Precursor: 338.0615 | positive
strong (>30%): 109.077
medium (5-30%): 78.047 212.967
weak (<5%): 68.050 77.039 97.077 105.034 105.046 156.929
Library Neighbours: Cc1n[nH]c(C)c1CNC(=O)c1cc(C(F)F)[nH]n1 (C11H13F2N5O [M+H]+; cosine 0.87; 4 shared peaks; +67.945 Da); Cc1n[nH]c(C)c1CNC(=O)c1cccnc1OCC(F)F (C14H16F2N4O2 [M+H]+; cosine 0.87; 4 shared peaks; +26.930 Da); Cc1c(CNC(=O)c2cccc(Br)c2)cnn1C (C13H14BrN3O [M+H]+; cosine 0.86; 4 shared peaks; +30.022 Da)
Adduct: [M+H]+
Formula: C13H16BrN5O
Fragments: 212.967 C7H6BrN2O+; 109.077 C6H9N2+
Smiles: Cc1nc(CNC(=O)c2[nH]nc(C3CC3)c2Br)[nH]c1C
Instrument: Bruker timsTOF Pro 2
Collision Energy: 60 eV
Ccs: 174.0
